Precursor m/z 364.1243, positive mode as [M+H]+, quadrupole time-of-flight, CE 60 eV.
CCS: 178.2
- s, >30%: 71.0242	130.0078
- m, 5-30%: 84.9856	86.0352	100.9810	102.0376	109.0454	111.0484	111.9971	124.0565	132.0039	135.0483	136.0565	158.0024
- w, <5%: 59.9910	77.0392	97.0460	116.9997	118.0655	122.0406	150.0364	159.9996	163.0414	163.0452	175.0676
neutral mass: 363.1165
formula: C16H18FN5O2S
groups: amide; phenol; nitrile; thioether; benzene ring; aryl fluoride
smiles: CCCn1c(O)nnc1SCC(=O)N(CCC#N)c1ccccc1F
name: N-(2-cyanoethyl)-N-(2-fluorophenyl)-2-[(5-hydroxy-4-propyl-4H-1,2,4-triazol-3-yl)sulfanyl]acetamide
